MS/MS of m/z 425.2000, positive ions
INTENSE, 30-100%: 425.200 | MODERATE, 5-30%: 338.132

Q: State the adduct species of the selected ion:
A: [M+H]+
Q: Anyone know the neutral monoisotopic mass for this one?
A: 424.1933
Q: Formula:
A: C23H28N4O2S
Q: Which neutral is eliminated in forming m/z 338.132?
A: C4H9NO
Q: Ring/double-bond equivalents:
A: 12
Q: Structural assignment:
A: C1CN(CCO)CCN1c1nc(-c2ccc(OC)cc2)nc2sc3c(c12)CCCC3
Q: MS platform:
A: Orbitrap ID-X
Q: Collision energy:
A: NCE 20
